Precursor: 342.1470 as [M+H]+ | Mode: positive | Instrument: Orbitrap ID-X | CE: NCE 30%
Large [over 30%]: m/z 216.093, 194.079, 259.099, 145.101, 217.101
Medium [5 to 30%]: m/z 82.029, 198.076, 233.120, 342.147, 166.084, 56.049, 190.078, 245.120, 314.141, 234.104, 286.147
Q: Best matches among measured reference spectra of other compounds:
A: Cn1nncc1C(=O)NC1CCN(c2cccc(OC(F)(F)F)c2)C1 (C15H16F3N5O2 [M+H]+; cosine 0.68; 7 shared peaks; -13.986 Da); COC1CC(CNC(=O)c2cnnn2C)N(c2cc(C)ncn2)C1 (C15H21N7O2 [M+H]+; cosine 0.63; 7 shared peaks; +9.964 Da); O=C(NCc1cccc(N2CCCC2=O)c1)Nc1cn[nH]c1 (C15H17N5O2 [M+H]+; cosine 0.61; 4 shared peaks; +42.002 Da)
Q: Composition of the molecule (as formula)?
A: C16H16FN7O
Q: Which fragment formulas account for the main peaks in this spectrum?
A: 259.099 C13H12FN4O+; 233.120 C12H14FN4+; 216.093 C12H11FN3+; 190.078 C10H9FN3+; 82.029 C4H4NO+; 56.049 C3H6N+
Q: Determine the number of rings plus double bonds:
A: 12
Q: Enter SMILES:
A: Cn1nncc1C(=O)NC1CCc2nnc(-c3ccc(F)cc3)n2C1
